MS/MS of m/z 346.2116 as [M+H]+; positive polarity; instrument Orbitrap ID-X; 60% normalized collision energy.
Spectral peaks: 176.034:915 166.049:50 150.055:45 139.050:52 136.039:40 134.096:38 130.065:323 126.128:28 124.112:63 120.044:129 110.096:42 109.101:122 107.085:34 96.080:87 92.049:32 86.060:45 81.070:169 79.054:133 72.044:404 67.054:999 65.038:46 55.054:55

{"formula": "C19H27N3O3", "smiles": "c1cc(OC)c(NC(=O)N2CCCC2C2CCC2)cc1C(=O)N(C)C"}
